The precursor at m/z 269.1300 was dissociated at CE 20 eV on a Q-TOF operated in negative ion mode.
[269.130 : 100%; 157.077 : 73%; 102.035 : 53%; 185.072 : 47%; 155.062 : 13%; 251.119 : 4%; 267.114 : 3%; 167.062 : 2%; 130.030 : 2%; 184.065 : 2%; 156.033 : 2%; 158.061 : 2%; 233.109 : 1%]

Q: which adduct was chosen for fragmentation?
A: [M-H]-
Q: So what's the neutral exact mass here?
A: 270.1368
Q: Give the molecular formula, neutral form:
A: C16H18N2O2
Q: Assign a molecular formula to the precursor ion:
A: C16H17N2O2-
Q: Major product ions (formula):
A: 251.119 C16H15N2O-; 185.072 C11H9N2O-; 157.077 C10H9N2-; 155.062 C10H7N2-; 102.035 C7H4N-
Q: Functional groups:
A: amide, alcohol, nitrile, benzene ring
Q: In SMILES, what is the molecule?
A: N#Cc1cccc(C2(NC(=O)C(O)C3CCC3)CC2)c1
